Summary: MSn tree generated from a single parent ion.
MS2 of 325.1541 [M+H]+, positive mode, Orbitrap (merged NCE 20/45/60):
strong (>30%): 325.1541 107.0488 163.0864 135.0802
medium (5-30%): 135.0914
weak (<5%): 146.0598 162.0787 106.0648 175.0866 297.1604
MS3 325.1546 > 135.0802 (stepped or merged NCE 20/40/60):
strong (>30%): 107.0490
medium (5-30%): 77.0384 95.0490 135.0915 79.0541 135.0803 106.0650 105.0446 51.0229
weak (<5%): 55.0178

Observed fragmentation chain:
C19H21N2O3+ -(C10H10N2O2)-> C9H11O+
1. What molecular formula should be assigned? C19H20N2O3
2. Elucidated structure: CCOc1ccc(CC(=O)Nc2ccc3c(c2)CC(=O)N3C)cc1
